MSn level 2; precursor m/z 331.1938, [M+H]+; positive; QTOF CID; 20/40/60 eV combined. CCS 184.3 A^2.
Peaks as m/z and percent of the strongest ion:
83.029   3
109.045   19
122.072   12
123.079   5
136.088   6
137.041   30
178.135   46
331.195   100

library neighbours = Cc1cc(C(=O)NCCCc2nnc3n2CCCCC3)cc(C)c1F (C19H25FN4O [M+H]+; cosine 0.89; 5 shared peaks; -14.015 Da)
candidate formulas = C17H28ClFN2O (-2.7 ppm), C18H23FN4O (+2.8 ppm), C18H31FS2 (+4.2 ppm), C13H23F5N4 (+6.8 ppm), C17H31ClN2S (-9.5 ppm); 28 CHNOPSFCl formulas within 10 ppm
formula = C18H23FN4O
fragments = 137.041 C8H6FO+, 109.045 C7H6F+
smiles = Cc1ccc(C(=O)NCCCc2nnc3n2CCCCC3)cc1F
